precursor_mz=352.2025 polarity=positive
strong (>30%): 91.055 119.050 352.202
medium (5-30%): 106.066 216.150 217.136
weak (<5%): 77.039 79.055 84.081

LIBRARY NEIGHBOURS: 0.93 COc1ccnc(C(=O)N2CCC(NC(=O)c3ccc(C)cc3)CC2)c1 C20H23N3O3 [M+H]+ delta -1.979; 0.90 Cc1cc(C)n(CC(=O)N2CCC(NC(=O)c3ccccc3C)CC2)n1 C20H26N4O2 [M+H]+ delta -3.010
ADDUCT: [M+H]+
NEUTRAL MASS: 351.1947
FORMULA: C21H25N3O2
FRAGMENTS: 119.050 C8H7O+, 106.066 C7H8N+, 91.055 C7H7+
GROUPS: amide; benzene ring; pyridine; piperidine
SMILES: CCc1ccnc(C(=O)N2CCC(NC(=O)c3ccccc3C)CC2)c1
INSTRUMENT: Bruker timsTOF Pro 2
COLLISION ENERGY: 20/40/60 eV combined
CCS: 188.0
